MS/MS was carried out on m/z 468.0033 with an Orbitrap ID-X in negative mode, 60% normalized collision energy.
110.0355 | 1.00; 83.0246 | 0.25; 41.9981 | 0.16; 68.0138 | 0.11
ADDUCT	[M+HCOO]-
NEUTRAL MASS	423.0057
FORMULA	C17H12Cl3N5O2
CLASS	Benzene and substituted derivatives / Benzophenones
SMILES	n1nn(Cc2cc(Cl)c(C(=O)c3ccc(Cl)cc3)c(Cl)c2)c(N)c1C(N)=O
NAME	Carboxyamidotriazole
